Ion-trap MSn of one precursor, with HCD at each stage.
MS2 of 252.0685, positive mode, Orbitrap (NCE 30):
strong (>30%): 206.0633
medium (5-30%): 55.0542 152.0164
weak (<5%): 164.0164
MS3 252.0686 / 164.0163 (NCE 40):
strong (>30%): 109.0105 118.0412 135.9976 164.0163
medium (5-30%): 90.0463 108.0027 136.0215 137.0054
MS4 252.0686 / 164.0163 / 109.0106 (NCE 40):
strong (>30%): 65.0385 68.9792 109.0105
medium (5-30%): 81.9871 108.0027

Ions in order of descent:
C12H14NO3S+, minus C4H8O2 gives C8H6NOS+, minus C2HNO gives C6H5S+
- Which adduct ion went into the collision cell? [M+H]+
- Formula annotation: C12H13NO3S
- Assigned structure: c1ccc2sn(C(C(=O)O)C(C)C)c(=O)c2c1
